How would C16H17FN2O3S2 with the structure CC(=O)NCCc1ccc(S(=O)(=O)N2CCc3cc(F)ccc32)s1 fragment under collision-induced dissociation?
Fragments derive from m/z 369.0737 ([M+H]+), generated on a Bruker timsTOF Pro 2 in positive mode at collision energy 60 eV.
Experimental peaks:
136.0564/999
137.0640/688
109.0456/125
CCS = 185.6
